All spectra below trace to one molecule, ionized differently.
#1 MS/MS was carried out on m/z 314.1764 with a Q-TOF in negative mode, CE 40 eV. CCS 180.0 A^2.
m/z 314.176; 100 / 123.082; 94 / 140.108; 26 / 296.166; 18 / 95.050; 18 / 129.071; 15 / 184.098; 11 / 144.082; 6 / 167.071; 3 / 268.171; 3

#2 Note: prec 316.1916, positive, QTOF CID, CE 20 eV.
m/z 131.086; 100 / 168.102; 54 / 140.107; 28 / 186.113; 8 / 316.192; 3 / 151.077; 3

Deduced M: 315.1837 from 314.1764 as [M-H]-; 315.1843 from 316.1916 as [M+H]+.
Formula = C19H25NO3
Fragments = from the [M+H]+ precursor, 186.113 C9H16NO3+; 168.102 C9H14NO2+; 140.107 C8H14NO+; 131.086 C10H11+
Smiles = Cc1ccc2c(c1)C(NC(=O)CC1CCC(C(=O)O)CC1)CC2
